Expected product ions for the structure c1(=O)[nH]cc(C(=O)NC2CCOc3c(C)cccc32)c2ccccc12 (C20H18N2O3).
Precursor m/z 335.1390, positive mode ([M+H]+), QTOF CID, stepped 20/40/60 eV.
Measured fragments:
LARGE (> 30 %): 128.0502	147.0815	172.0403	189.0667	335.1395. MEDIUM (5–30 %): 89.0395	116.0505	119.0864	144.0455	146.0613. SMALL (≤ 5 %): 91.0554	101.0392	117.0708	153.0459	171.0563.
Collision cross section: 187.5
